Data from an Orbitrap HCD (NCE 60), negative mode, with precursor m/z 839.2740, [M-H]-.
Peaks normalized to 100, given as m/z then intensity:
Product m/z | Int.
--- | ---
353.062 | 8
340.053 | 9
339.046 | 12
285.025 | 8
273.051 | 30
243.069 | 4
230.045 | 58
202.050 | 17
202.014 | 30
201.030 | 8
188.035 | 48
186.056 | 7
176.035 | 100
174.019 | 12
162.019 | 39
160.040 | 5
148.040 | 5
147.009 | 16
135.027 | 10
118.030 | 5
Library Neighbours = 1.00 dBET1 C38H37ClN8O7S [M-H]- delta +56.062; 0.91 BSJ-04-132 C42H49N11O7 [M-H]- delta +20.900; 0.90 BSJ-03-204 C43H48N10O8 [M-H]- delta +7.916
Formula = C42H45ClN8O7S
Fragments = 176.035 C9H6NO3-; 162.019 C8H4NO3-; 147.009 C8H3O3-
Groups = amide; imide; benzene ring; thiophene; aryl chloride; long alkyl chain
Smiles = Cc1sc2c(c1C)C(c1ccc(Cl)cc1)=NC(CC(=O)NCCCCCCCCNC(=O)COc1cccc3c1C(=O)N(C1CCC(=O)NC1=O)C3=O)c1nnc(C)n1-2
Name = dBET6
